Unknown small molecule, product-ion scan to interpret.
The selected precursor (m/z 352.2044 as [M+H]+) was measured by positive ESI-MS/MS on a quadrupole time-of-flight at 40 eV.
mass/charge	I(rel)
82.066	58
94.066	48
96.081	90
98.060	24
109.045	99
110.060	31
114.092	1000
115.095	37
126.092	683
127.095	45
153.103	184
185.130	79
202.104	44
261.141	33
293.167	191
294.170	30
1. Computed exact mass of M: 351.1958
2. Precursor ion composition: C18H27FN3O3+
3. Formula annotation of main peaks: 293.167 C16H22FN2O2+, 126.092 C7H12NO+, 114.092 C6H12NO+
4. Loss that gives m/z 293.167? C2H5NO
5. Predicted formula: C18H26FN3O3
6. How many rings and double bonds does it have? 7
7. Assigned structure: CNC(=O)C1(COC)CCCN1CC(=O)N(C)Cc1ccccc1F
